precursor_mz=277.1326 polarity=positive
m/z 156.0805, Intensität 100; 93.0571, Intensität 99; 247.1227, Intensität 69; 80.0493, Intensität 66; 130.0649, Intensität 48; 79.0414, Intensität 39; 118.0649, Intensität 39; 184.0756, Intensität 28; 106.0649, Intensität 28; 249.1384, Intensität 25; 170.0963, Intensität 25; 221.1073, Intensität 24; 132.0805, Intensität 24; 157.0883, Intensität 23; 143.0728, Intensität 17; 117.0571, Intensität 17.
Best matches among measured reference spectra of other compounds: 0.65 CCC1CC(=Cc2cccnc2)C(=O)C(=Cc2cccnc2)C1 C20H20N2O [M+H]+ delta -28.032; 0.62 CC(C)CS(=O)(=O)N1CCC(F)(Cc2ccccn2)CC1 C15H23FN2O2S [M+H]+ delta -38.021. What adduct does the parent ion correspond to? [M+H]+. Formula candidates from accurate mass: C7H18F2N4O5 (+2.9 ppm), C18H16N2O (-3.4 ppm), C12H21ClN2O3 (+4.5 ppm); 9 CHNOPSFCl formulas within 5 ppm. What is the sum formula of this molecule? C18H16N2O. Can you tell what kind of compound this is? Organoheterocyclic compounds > Pyridines and derivatives. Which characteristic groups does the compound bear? ketone; pyridine. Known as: SC66. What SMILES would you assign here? O=C1C(=Cc2ccncc2)CCCC1=Cc1ccncc1. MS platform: Orbitrap ID-X. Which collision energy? NCE 60.
